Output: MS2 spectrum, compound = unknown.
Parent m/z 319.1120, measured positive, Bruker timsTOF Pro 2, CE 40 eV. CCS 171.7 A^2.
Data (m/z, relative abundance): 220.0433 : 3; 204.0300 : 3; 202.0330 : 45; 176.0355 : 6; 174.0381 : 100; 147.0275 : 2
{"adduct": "[M+H]+", "formula": "C16H18N2O3S", "groups": "carboxylic acid; amide; benzene ring; thiazole", "smiles": "OC(=O)CN(CCC)C(=O)c1cccc(-c2nc(C)cs2)c1", "name": "2-{1-[3-(4-methyl-1,3-thiazol-2-yl)phenyl]-N-propylformamido}acetic acid"}
